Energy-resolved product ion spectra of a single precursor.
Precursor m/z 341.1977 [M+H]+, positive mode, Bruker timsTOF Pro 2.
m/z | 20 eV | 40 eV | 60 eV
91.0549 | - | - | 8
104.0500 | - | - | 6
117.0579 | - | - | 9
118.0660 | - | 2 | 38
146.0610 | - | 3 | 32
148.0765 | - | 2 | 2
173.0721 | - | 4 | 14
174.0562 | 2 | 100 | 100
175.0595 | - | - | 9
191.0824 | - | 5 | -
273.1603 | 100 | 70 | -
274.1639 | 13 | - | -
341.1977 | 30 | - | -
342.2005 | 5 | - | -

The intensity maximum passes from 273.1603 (C16H21N2O2+) at low energy to 174.0562 (C10H8NO2+) at high energy.
1. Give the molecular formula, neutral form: C19H24N4O2
2. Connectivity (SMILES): CC(C)(C)C(Cn1ccnc1)NC(=O)c1ccc2c(c1)CCC(=O)N2
